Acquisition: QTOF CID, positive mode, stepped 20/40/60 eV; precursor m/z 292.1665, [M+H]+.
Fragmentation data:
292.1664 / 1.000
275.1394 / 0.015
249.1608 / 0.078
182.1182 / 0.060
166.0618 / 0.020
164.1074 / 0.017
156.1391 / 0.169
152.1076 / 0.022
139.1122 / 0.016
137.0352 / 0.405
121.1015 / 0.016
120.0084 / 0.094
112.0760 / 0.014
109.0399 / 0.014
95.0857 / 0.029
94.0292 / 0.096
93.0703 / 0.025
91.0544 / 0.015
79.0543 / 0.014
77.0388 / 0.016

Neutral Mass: 291.1583
Precursor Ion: C15H22N3O3+
Fragments: 156.1391 C9H18NO+, 137.0352 C6H5N2O2+, 94.0292 C5H4NO+
Formula: C15H21N3O3
Rdbe: 7
Groups: amide; pyrrolidine
Smiles: CC1N(C(=O)c2cc(C(N)=O)c[nH]2)CCC12CCOCC2
